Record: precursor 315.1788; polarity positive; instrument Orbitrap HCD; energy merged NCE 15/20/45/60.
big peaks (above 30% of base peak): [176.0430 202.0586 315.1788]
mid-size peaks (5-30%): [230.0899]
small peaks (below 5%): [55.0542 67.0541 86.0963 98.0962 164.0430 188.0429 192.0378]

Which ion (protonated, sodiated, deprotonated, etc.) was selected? [M+H]+. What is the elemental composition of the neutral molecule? C15H21F3N4. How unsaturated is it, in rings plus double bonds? 6. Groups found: tertiary amine; aniline nitrogen; piperidine; pyrimidine; trifluoromethyl. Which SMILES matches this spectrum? N1(C2CCN(c3nccc(C(F)(F)F)n3)CC2)CCCCC1. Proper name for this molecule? 1'-[4-(trifluoromethyl)pyrimidin-2-yl]-1,4'-bipiperidine.
